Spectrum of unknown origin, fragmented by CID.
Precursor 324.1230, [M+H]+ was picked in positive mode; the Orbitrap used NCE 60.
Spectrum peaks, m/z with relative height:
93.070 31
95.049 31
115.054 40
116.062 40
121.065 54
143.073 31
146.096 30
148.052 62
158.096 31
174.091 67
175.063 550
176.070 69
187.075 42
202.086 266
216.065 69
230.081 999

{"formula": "C19H17NO4", "name": "N-(4-methyl-2-oxo-2H-chromen-7-yl)-2-phenoxypropanamide", "smiles": "Cc1cc(=O)oc2cc(NC(=O)C(C)Oc3ccccc3)ccc12"}
